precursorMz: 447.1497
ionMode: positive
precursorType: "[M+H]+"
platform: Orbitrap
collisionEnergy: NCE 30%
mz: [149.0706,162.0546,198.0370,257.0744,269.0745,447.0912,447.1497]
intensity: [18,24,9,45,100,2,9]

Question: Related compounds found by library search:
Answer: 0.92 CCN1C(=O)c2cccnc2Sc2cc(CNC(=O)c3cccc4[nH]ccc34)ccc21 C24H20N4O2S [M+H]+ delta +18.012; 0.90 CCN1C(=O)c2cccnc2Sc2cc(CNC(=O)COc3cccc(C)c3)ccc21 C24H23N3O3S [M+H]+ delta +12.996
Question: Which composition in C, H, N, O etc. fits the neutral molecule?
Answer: C24H22N4O3S
Question: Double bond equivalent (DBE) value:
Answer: 16
Question: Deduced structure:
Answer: CCN1C(=O)c2cccnc2Sc2cc(CNC(=O)c3ccc(NC(C)=O)cc3)ccc21
Question: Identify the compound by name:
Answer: 4-ACETAMIDO-N-[(6-ETHYL-5-OXO-5,6-DIHYDROPYRIDO[2,3-B][1,5]BENZOTHIAZEPIN-9-YL)METHYL]BENZAMIDE
